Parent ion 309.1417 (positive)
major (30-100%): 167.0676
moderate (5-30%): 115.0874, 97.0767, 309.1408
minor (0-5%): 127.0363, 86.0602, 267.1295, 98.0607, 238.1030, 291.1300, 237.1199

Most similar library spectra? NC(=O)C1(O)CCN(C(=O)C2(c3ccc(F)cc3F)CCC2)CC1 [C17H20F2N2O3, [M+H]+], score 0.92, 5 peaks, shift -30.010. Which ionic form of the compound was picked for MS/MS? [M+H]+. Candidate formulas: C9H18F2N8S (+0.3 ppm), C19H20N2S (-1.0 ppm), C16H18F2N2O2 (+2.6 ppm); 32 CHNOPSFCl formulas within 10 ppm. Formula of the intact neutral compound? C16H18F2N2O2. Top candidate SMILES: c1ccc(F)c(C2(C(=O)N3CCNC(=O)CC3)CCC2)c1F. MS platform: Bruker timsTOF Pro 2. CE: 20 eV. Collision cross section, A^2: 161.1.
